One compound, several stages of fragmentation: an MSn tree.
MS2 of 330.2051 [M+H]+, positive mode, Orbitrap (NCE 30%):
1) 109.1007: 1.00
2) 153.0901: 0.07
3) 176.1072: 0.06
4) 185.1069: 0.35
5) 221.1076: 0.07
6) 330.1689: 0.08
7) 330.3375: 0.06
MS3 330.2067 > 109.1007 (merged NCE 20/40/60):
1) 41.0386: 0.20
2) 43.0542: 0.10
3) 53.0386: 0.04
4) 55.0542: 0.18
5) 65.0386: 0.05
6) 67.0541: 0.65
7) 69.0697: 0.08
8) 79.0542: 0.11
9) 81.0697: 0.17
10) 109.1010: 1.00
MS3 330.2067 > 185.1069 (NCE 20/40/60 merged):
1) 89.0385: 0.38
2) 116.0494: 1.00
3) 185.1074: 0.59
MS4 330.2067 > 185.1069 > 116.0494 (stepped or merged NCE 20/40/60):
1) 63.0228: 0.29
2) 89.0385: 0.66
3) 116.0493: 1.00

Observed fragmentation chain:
C20H28NO3+ -(C12H15NO3)-> C8H13+
Formula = C20H27NO3
Smiles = CCCCc1ccc(NC(=O)C23CCC(C)(C(=O)O2)C3(C)C)cc1
Name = N-(4-butylphenyl)-4,7,7-trimethyl-3-oxo-2-oxabicyclo[2.2.1]heptane-1-carboxamide
